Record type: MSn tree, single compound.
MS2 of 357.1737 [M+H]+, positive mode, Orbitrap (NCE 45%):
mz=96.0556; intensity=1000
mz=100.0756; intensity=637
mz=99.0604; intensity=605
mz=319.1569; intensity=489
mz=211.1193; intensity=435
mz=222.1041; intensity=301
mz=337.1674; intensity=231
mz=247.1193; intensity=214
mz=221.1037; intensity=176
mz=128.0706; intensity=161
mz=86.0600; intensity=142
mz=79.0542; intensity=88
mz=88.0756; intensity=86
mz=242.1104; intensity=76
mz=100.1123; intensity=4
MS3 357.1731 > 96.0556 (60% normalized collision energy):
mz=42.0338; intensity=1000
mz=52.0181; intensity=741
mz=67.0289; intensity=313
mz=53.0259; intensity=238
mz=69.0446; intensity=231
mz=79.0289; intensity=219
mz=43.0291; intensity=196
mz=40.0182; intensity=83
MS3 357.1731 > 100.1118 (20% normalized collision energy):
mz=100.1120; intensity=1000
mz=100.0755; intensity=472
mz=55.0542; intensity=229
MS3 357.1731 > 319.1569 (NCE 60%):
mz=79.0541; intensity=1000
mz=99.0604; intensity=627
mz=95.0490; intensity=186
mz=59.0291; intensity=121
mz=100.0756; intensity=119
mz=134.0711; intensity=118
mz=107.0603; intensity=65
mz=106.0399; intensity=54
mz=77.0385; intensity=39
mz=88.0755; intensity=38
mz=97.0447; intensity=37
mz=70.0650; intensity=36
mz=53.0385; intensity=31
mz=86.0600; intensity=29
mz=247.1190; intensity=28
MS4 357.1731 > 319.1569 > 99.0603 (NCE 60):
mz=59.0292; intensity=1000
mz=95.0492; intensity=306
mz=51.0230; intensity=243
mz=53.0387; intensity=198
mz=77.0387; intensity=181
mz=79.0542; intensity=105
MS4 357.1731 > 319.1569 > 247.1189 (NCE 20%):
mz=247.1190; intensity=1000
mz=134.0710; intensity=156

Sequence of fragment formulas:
C16H23F2N4O3+ -(C12H17F2NO3)-> C4H6N3+
C16H23F2N4O3+ -(FH3O)-> C16H20FN4O2+ -(C10H12N4O2)-> C6H8F+
C16H23F2N4O3+ -(FH3O)-> C16H20FN4O2+ -(C4H5F)-> C12H15N4O2+
1. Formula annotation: C16H22F2N4O3
2. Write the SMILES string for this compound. O=C(Nc1ccn(CC(=O)N2CCOCC2)n1)C1CCC(F)(F)CC1
